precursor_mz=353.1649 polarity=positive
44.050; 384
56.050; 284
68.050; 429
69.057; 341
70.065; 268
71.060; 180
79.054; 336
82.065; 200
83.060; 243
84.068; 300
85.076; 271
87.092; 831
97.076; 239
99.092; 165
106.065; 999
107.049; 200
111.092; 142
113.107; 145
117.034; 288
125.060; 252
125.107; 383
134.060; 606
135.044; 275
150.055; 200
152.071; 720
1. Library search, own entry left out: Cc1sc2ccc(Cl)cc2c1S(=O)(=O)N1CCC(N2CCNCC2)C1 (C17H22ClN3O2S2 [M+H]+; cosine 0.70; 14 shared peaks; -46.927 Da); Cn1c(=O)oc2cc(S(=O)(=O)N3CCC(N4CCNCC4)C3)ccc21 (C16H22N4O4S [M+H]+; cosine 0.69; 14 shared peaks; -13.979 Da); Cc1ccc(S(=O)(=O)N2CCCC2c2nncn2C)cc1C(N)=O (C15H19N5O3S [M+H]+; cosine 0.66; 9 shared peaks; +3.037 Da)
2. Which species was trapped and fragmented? [M+H]+
3. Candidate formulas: C16H22ClFN6 (-0.6 ppm), C13H25FN4O4S (-1.2 ppm), C16H24N4O3S (+2.0 ppm), C15H26ClFN2O4 (+3.2 ppm), C14H26F5O2P (-4.1 ppm); 27 CHNOPSFCl formulas within 5 ppm
4. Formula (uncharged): C16H24N4O3S
5. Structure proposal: C1CNCCN1C1CCN(S(=O)(=O)c2ccc(C)c(C(N)=O)c2)C1
6. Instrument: Orbitrap ID-X
7. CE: NCE 60
